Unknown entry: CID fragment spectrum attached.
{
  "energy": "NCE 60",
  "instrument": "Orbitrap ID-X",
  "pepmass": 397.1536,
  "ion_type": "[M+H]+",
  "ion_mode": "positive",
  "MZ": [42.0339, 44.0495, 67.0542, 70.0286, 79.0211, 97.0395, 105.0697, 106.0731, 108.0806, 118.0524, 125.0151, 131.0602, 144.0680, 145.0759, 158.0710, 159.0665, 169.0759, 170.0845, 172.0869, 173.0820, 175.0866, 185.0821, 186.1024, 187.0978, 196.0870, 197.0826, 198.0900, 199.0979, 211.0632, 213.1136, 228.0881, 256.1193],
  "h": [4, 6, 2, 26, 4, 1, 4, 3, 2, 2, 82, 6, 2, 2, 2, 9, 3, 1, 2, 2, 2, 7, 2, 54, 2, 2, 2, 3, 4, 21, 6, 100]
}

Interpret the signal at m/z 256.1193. C13H14N5O+
What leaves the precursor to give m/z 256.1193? C7H8ClN
Which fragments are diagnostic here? 125.0151 = chlorobenzyl
Formula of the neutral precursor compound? C20H21ClN6O
Double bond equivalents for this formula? 13
Assigned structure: O=C(NCCn1nc(-c2cnccn2)cc1C1CC1)NCc1ccc(Cl)cc1
